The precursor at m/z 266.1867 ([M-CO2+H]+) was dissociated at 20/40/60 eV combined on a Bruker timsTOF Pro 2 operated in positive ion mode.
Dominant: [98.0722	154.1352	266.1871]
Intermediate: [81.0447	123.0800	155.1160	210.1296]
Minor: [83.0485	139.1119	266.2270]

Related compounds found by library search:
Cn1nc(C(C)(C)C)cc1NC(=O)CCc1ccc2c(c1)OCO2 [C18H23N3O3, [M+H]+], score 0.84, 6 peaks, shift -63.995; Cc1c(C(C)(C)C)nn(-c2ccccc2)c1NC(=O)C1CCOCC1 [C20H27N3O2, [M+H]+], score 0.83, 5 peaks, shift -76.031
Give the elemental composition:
C15H23N3O4
Precursor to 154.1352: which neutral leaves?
C6H8O2
SMILES:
Cn1nc(C(C)(C)C)cc1NC(=O)C1(C(=O)O)CCOCC1
